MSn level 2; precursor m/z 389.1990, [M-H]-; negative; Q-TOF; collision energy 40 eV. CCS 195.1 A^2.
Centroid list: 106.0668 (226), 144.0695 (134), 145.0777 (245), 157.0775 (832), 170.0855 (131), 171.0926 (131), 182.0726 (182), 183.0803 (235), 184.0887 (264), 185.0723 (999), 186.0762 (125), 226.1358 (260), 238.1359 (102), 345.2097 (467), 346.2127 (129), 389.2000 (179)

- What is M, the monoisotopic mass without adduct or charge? 390.2056
- Precursor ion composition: C23H25N4O2-
- Assign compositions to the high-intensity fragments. 345.2097 C22H25N4-; 226.1358 C14H16N3-; 185.0723 C11H9N2O-; 184.0887 C11H10N3-; 182.0726 C11H8N3-; 157.0775 C10H9N2-; 145.0777 C9H9N2-; 106.0668 C7H8N-
- Give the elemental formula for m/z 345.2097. C22H25N4-
- What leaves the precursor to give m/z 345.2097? CO2
- Elemental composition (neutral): C23H26N4O2
- Which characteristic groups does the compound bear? amide, lactam, benzene ring, imidazole
- What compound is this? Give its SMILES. Cc1ccc(N2CCCC(NC(=O)CCc3nc4c(C)cccc4[nH]3)C2=O)cc1
